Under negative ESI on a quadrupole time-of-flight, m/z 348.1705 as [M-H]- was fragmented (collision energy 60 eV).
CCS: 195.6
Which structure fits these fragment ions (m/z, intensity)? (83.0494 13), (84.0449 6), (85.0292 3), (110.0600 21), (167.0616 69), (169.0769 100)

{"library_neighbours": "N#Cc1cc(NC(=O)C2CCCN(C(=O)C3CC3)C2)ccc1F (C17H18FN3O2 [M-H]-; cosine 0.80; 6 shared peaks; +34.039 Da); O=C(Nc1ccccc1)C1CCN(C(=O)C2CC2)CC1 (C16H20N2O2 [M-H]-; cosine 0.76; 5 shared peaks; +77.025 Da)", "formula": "C21H23N3O2", "fragments": "169.0769 C11H9N2-; 167.0616 C11H7N2-; 110.0600 C6H8NO-", "rdbe": "12", "groups": "amide; benzene ring; pyridine; piperidine", "smiles": "O=C(Nc1ccncc1-c1ccccc1)C1CCCN(C(=O)C2CC2)C1"}
